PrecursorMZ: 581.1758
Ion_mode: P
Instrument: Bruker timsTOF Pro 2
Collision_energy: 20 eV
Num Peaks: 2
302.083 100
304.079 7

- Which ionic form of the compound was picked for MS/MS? [2M+Na]+
- Formula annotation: C14H17NO3S
- Formula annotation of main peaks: 302.083 C14H17NNaO3S+
